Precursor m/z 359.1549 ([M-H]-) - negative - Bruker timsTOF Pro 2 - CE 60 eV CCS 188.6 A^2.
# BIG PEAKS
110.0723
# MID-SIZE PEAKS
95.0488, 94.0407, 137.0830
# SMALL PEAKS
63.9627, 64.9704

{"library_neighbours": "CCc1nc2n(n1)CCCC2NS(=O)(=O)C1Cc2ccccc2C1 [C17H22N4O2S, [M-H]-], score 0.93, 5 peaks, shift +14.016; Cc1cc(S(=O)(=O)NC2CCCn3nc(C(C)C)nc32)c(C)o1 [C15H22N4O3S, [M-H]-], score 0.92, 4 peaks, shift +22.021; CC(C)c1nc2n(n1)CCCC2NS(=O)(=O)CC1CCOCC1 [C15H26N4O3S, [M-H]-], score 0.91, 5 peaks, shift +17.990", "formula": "C18H24N4O2S", "precursor_ion": "C18H23N4O2S-", "fragments": "137.0830 C6H9N4-; 110.0723 C5H8N3-; 94.0407 C4H4N3-; 64.9704 HO2S-; 63.9627 O2S-", "smiles": "CC(C)c1nc2n(n1)CCCC2NS(=O)(=O)C1Cc2ccccc2C1", "name": "N-[2-(propan-2-yl)-5H,6H,7H,8H-[1,2,4]triazolo[1,5-a]pyridin-8-yl]-2,3-dihydro-1H-indene-2-sulfonamide"}
